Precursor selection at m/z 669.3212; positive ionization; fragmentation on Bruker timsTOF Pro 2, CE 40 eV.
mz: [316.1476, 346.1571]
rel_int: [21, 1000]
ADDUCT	[2M+Na]+
FORMULA	C16H25N3O2S
